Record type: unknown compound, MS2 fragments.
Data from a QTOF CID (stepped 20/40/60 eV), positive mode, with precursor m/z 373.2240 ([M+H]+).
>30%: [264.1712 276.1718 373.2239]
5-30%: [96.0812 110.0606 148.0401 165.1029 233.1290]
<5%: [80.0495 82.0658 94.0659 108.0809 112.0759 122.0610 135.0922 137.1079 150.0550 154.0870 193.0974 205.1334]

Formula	C20H28N4O3
Smiles	Cc1nc(CN2CCC(c3ncc(C(=O)N4CCCCC4)o3)CC2)oc1C
Name	1-[(4,5-dimethyl-1,3-oxazol-2-yl)methyl]-4-[5-(piperidine-1-carbonyl)-1,3-oxazol-2-yl]piperidine
